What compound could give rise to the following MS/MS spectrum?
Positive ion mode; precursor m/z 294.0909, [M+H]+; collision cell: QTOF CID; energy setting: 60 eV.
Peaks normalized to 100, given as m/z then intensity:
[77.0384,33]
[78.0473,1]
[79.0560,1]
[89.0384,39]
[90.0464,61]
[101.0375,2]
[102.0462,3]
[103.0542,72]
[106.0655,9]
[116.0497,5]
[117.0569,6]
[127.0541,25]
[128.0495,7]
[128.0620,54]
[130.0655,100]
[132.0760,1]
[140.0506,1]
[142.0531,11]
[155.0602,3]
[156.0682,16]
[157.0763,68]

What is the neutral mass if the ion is [M+H]+? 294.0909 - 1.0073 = 293.0836 Da.
Accurate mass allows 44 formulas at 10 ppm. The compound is C13H15N3O3S (+0.7 ppm, 8 rings plus double bonds).
Proposed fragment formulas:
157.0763 C10H9N2+, loss of C3H7NO3S
128.0495 C9H6N+, loss of C4H10N2O3S
90.0464 C7H6+, loss of C6H10N3O3S
89.0384 C7H5+, loss of C6H11N3O3S
77.0384 C6H5+, loss of C7H11N3O3S; phenyl
Verdict: 2-{[4-(1H-pyrazol-1-yl)phenyl]methanesulfonyl}propanamide, formula C13H15N3O3S, SMILES CC(C(N)=O)S(=O)(=O)Cc1ccc(-n2cccn2)cc1.
